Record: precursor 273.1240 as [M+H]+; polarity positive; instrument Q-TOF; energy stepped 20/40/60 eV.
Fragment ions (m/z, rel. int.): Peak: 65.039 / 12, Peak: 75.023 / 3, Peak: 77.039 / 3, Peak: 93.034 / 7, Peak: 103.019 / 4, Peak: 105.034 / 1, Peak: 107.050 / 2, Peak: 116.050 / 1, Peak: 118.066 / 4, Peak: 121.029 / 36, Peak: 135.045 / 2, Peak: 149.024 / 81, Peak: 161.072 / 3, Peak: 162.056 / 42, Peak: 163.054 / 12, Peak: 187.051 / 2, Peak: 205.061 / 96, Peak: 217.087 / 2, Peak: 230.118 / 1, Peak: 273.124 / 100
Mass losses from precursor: C5H8 (isoprene (C5H8)) to 205.061. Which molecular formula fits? C15H16N2O3. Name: 3-methylbut-3-en-1-yl 4-(5-methyl-1,3,4-oxadiazol-2-yl)benzoate. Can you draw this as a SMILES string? C=C(C)CCOC(=O)c1ccc(-c2nnc(C)o2)cc1.
